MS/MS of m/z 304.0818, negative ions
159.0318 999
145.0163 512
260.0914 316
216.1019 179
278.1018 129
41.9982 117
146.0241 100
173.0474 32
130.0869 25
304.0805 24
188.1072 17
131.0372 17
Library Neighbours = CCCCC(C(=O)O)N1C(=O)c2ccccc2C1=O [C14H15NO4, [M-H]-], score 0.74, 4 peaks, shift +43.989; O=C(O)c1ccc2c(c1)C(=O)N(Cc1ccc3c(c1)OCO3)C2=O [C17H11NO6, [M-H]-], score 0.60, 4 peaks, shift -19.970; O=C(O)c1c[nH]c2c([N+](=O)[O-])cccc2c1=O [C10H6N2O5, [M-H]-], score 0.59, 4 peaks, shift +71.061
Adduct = [M-H]-
Candidate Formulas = C10H16ClN5O4 (0.0 ppm), C9H16N5O5P (+0.6 ppm), C7H18F2N5O2PS (+1.3 ppm), C11H19F4NS2 (-1.4 ppm), C15H15NO6 (-2.8 ppm); 19 CHNOPSFCl formulas within 5 ppm
Formula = C15H15NO6
Neutral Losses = CO2 (carbon dioxide) to 260.0914
Diagnostic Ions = 41.9982 = cyanate
Smiles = CC(C)CC(C(=O)O)N1C(=O)c2ccc(C(=O)O)cc2C1=O
Instrument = Orbitrap ID-X, MSn scans merged into one pseudo-MS2
Collision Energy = NCE 15/20/40/60 merged
